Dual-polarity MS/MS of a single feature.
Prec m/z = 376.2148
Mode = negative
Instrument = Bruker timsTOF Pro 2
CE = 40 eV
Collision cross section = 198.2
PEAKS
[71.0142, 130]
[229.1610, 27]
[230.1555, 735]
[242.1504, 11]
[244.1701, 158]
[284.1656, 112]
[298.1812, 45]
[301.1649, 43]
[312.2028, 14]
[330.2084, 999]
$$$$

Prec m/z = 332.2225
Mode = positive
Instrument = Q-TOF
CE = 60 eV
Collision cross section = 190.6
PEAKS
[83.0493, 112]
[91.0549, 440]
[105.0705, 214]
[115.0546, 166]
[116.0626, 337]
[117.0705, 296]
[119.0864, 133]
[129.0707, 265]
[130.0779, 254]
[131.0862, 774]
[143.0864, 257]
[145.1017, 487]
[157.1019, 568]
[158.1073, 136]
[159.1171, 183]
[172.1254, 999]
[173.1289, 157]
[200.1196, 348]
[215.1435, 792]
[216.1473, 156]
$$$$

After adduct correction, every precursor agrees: 331.2166 from 376.2148 as [M+HCOO]-; 331.2152 from 332.2225 as [M+H]+.
Q: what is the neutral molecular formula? C20H29NO3
Peak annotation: from the [M+HCOO]- precursor, 330.2084 C20H28NO3-, 284.1656 C18H22NO2-, 244.1701 C16H22NO-, 230.1555 C15H20NO-, 71.0142 C3H3O2-
In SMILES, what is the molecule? CC1(C)CCC(C)(C)c2cc(C(=O)NCC3(O)CCOC3)ccc21
